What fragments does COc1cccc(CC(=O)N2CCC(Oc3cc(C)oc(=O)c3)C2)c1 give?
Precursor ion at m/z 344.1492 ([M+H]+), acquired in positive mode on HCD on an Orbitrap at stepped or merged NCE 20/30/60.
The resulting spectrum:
70.0648|100;218.1175|18;344.1488|18;121.0644|14;127.0386|10;196.0966|4;202.1226|3
